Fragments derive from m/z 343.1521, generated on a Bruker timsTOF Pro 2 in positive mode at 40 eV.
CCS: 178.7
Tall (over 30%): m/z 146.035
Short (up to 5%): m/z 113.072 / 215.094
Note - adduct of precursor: [M+H]+. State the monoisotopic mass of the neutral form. 342.1440. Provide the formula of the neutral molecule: C16H18N6O3. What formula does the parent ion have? C16H19N6O3+. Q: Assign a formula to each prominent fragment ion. 146.035 C7H4N3O+. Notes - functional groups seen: amide; pyrazole. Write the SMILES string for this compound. n1cccc2c(C(=O)NC3COCC3Oc3cnn(CC)c3)cnn12.
